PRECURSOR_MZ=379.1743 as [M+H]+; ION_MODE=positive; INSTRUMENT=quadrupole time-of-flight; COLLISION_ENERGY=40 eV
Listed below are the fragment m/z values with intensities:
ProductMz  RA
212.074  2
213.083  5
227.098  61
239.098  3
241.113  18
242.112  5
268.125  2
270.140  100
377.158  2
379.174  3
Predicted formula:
C19H21F3N4O
Please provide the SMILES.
O=C(CN1CCC(c2nccc(-c3ccc(F)cc3)n2)CC1)NCC(F)F
